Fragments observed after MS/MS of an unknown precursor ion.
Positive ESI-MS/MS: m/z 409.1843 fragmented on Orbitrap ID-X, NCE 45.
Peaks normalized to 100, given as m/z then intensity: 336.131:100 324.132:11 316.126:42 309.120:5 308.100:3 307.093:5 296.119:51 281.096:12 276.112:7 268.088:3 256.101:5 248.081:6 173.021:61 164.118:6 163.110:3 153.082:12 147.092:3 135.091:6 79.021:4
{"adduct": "[M+H]+", "precursor_ion": "C20H24F3N4O2+", "fragments": "336.131 C17H17F3N3O+; 324.132 C16H17F3N3O+; 316.126 C17H16F2N3O+; 296.119 C17H15FN3O+; 173.021 C8H4F3O+; 164.118 C9H14N3+; 147.092 C9H11N2+; 135.091 C8H11N2+", "formula": "C20H23F3N4O2", "groups": "amide, benzene ring, imidazole, trifluoromethyl", "smiles": "C1c2c(nc(CNC(=O)CC)n2CC)CCN1C(=O)c1ccccc1C(F)(F)F"}
